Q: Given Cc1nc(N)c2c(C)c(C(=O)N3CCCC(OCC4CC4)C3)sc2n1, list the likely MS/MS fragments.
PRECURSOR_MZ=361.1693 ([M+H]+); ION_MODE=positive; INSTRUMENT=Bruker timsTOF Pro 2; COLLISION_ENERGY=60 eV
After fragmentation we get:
206.039:34 / 180.059:3
178.044:47 / 165.012:21
163.033:6 / 161.018:2
137.017:100 / 110.006:13
93.045:2
Ion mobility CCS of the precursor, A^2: 190.6
